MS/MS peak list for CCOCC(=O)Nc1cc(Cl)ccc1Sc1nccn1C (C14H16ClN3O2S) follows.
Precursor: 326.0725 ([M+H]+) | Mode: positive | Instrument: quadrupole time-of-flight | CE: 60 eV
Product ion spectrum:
ABUNDANT at m/z 169.983 [C7H5ClNS+], 134.006.
LESS ABUNDANT at m/z 157.983 [C6H5ClNS+], 142.972 [C6H4ClS+], 127.019, 114.025 [C4H6N2S+], 113.017 [C4H5N2S+], 111.000 [C6H4Cl+], 108.003 [C6H4S+], 95.061, 83.061 [C4H7N2+], 71.990.
CCS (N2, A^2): 174.2
